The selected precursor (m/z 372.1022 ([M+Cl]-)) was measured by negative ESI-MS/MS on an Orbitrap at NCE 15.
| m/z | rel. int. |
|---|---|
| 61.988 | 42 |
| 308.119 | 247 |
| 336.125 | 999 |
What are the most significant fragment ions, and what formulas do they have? 336.125 C21H14N5-. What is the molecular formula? C21H15N5. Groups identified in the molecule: benzene ring, indole. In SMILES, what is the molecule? c1ccc(-c2ccc(-n3nnnc3-c3c[nH]c4ccccc34)cc2)cc1. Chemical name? 3-(1-[1,1'-biphenyl]-4-yl-1H-tetraazol-5-yl)-1H-indole.
